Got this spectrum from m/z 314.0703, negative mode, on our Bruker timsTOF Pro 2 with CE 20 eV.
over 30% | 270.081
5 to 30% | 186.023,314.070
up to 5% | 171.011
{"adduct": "[M-H]-", "formula": "C13H17NO6S", "fragments": "270.081 C12H16NO4S-, 186.023 C7H8NO3S-", "neutral_losses": "CO2 (carbon dioxide) to 270.081", "name": "3-methoxy-1-(3-methoxybenzenesulfonyl)pyrrolidine-3-carboxylic acid", "smiles": "COc1cccc(S(=O)(=O)N2CCC(OC)(C(=O)O)C2)c1"}
